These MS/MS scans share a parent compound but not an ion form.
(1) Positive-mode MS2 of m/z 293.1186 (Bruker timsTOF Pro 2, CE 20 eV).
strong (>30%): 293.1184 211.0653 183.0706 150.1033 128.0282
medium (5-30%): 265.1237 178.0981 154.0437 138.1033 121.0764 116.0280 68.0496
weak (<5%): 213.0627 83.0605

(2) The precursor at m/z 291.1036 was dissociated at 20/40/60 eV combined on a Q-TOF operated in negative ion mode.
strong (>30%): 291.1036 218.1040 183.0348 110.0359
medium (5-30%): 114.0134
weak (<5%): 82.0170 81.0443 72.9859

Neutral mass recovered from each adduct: 292.1113 from 293.1186 as [M+H]+; 292.1109 from 291.1036 as [M-H]-.
{"formula": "C12H16N6OS", "fragments": "from the [M-H]- precursor, 183.0348 C6H7N4OS-, 114.0134 C3H4N3S-", "smiles": "Cc1cnn(C2CN(CC(=O)Nc3nnc(C)s3)C2)c1"}
